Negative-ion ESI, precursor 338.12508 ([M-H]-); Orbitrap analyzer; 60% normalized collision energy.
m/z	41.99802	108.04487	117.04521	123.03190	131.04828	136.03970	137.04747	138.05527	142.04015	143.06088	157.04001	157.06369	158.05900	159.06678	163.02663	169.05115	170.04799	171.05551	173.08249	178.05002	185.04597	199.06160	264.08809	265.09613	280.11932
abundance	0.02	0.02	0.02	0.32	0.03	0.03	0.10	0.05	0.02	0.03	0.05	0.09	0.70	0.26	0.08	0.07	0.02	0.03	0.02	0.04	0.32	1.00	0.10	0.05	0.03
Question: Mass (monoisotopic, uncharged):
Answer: 339.1331
Question: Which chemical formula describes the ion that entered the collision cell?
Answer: C17H16N5O3-
Question: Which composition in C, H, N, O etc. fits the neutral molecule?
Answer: C17H17N5O3
Question: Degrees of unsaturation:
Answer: 12
Question: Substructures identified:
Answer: amide, methoxy, benzene ring, pyridine
Question: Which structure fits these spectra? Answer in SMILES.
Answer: COc1cn(CC(=O)Nc2cccc(-c3ncn[nH]3)c2)c(C)cc1=O
